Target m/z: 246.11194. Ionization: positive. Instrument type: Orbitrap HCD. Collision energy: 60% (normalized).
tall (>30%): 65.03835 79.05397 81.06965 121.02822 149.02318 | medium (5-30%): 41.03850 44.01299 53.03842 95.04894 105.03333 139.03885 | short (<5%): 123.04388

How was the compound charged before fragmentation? [M+H]+
Candidate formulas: C12H17F2NS (-1.3 ppm), C14H15NO3 (-2.2 ppm), C9H15F4NO2 (+3.1 ppm), C6H17ClFN5O2 (-3.3 ppm), C7H15N7OS (-5.0 ppm); 8 CHNOPSFCl formulas within 5 ppm
Deduce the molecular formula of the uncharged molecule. C14H15NO3
Deduce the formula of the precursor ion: C14H16NO3+
Predicted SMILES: O=C(O)c1cccc(C(=O)NC2CC=CCC2)c1
